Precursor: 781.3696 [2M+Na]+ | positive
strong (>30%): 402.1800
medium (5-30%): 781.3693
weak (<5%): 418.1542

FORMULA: C22H25N3O3
PRECURSOR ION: C44H50N6NaO6+
INSTRUMENT: Bruker timsTOF Pro 2
COLLISION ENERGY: stepped 20/40/60 eV
CCS: 274.1
